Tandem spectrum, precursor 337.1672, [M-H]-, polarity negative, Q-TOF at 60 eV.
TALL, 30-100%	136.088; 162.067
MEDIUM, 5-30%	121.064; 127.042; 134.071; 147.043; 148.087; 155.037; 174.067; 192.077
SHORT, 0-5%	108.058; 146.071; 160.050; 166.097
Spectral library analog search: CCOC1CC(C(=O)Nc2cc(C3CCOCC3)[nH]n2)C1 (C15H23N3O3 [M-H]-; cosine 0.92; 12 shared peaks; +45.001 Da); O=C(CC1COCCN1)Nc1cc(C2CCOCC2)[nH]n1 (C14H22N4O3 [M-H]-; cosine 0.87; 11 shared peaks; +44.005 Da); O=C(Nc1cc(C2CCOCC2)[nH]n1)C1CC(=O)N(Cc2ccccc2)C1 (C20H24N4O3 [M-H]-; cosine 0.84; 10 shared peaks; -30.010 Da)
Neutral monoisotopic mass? 338.1743
Candidate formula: C19H22N4O2
Main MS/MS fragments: 192.077 C9H10N3O2-; 174.067 C9H8N3O-; 162.067 C8H8N3O-; 148.087 C8H10N3-; 136.088 C7H10N3-
Inferred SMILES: Cn1cc(CC(=O)Nc2cc(C3CCOCC3)[nH]n2)c2ccccc21
